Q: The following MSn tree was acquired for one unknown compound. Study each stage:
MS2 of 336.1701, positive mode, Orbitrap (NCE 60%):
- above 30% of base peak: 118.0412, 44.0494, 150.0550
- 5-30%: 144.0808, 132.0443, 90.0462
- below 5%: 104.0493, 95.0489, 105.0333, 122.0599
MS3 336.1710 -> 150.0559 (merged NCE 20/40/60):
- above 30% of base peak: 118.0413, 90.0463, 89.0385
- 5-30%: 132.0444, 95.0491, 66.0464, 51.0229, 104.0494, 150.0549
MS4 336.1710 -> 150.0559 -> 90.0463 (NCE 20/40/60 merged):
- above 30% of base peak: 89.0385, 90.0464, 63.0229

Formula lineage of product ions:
C20H22N3O2+ -(C12H14N2)-> C8H8NO2+ -(CH2NO2)-> C7H6+
Q: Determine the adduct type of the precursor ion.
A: [M+H]+
Q: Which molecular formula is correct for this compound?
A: C20H21N3O2
Q: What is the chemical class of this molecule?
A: N-alkylindoles
Q: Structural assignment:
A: CN1CCc2c(c3ccccc3n2Cc2ccc(C(=O)NO)cc2)C1
Q: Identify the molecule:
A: Tubastatin A
